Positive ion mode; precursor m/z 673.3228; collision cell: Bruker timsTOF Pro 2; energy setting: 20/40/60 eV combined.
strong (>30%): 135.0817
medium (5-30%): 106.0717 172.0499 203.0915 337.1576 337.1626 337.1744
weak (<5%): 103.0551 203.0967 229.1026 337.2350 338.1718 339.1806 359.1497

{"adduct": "[2M+H]+", "formula": "C19H20N4O2", "smiles": "COc1ccc(C(C)N(C)C(=O)c2cnn(-c3ccccc3)n2)cc1", "name": "N-[1-(4-methoxyphenyl)ethyl]-N-methyl-2-phenyl-2H-1,2,3-triazole-4-carboxamide"}
